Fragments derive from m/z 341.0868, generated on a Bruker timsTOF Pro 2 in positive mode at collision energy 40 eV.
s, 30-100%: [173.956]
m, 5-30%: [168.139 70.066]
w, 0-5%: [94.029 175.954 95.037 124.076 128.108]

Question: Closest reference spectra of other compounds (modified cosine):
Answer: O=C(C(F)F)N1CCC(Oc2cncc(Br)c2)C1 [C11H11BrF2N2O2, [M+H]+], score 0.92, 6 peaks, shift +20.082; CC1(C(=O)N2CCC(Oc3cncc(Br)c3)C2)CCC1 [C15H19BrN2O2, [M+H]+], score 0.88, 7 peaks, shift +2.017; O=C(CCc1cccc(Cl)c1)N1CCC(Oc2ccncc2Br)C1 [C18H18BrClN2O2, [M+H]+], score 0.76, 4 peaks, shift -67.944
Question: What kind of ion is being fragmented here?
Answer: [M+H]+
Question: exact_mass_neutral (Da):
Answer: 340.0786
Question: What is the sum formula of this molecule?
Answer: C15H21BrN2O2
Question: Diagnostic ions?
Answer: 70.066 = pyrrolinium (proline/pyrrolidine immonium)
Question: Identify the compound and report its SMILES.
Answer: C1(Oc2cncc(Br)c2)CCN(C(=O)C(CC)CC)C1
Question: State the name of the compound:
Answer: 1-{3-[(5-bromopyridin-3-yl)oxy]pyrrolidin-1-yl}-2-ethylbutan-1-one
